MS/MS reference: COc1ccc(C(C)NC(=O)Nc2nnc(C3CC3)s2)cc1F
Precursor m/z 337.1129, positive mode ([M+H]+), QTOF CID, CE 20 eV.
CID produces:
142.0438		100 = C5H8N3S+
337.1137		41 = C15H18FN4O2S+
153.0717		24 = C9H10FO+
168.0232		9 = C6H6N3OS+
185.0498		5
